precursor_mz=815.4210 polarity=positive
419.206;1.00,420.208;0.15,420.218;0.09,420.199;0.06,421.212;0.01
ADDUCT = [2M+Na]+
FORMULA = C22H28N4O3
FRAGMENTS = 419.206 C22H28N4NaO3+
INSTRUMENT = Bruker timsTOF Pro 2
COLLISION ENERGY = 40 eV
CCS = 280.9
